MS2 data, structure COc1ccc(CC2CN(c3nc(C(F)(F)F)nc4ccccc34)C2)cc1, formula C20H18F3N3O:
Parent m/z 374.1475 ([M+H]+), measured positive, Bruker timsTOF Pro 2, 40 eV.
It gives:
91.055:13
119.050:7
121.066:41
129.046:9
146.073:23
161.097:56
194.053:14
199.049:13
206.054:21
214.060:36
226.060:100
374.149:16
